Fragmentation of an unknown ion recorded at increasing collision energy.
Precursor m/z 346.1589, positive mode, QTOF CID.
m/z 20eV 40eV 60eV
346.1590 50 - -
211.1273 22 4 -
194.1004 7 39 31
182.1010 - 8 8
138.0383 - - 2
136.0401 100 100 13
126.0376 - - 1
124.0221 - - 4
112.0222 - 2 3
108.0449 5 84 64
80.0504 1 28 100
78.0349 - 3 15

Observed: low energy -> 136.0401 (C7H6NO2+) base peak; high energy -> 80.0504 (C5H6N+) base peak.
adduct: [M+H]+
fragments: 211.1273 C11H19N2S+; 194.1004 C11H16NS+; 136.0401 C7H6NO2+; 108.0449 C6H6NO+; 80.0504 C5H6N+; 78.0349 C5H4N+
formula: C18H23N3O2S
smiles: O=C(Cn1ccccc1=O)NCCc1nc(C2CCCCC2)cs1
